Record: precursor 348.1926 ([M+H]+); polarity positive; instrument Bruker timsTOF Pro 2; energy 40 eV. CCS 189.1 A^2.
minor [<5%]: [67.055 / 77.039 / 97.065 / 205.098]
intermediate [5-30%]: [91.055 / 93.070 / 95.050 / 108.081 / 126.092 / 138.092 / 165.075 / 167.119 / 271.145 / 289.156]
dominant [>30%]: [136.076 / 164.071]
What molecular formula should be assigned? C18H25N3O4. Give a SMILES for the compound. CNC(=O)C12CCOCC1CN(C(=O)c1cc(O)nc(C(C)C)c1)C2.
